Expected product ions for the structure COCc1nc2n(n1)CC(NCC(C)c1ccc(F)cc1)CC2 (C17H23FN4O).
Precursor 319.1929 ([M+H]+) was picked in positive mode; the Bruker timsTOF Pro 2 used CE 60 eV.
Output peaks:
-----
69.045 (6)
83.030 (5)
92.050 (3)
95.061 (11)
96.056 (34)
97.065 (4)
109.046 (100) <C7H6F+>
122.072 (5)
123.080 (3)
134.072 (10)
135.082 (4)
148.056 (21) <C9H7FN+>
149.077 (11) <C10H10F+>
184.087 (6)
204.094 (4)
232.129 (4)
-----
Collision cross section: 168.2
